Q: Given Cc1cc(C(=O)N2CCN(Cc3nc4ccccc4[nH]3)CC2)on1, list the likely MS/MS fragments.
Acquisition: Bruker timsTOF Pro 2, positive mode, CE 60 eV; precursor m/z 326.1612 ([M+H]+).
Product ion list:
<pre>
70.0658	0.03
72.0446	0.04
77.0387	0.22
82.0289	0.99
82.0660	0.02
83.0608	0.02
97.0770	0.03
98.0604	0.20
98.0847	0.06
104.0503	0.42
110.0242	0.24
119.0612	0.04
131.0610	1.00
153.0666	0.10
179.0822	0.11
208.1081	0.03
</pre>
Collision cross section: 176.7
